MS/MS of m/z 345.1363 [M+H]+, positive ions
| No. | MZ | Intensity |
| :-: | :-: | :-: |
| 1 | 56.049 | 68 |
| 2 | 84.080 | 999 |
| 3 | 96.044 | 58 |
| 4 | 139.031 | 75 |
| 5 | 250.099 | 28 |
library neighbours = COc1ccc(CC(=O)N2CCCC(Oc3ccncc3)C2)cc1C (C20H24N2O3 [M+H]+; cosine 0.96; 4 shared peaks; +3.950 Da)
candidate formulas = C19H21ClN2O2 (-0.4 ppm), C13H22F2O8 (+2.2 ppm), C14H21ClF4N2O (+3.4 ppm); 33 CHNOPSFCl formulas within 5 ppm
formula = C19H21ClN2O2
fragments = 139.031 C8H8Cl+; 84.080 C5H10N+; 56.049 C3H6N+
groups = amide; benzene ring; pyridine; piperidine; aryl chloride
smiles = O=C(CCc1cccc(Cl)c1)N1CCCC(Oc2ccncc2)C1
instrument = Orbitrap ID-X
collision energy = NCE 60
